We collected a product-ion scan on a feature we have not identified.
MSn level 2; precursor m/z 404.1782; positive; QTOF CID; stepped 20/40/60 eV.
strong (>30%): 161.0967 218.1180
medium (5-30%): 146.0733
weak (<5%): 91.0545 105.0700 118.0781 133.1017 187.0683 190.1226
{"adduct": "[M+H]+", "formula": "C21H23F2N3O3", "rdbe": "11", "groups": "amide; benzene ring; aryl fluoride", "smiles": "CC(C)(C)c1ccc(C(=O)NCC(=O)NCC(=O)Nc2ccc(F)c(F)c2)cc1"}
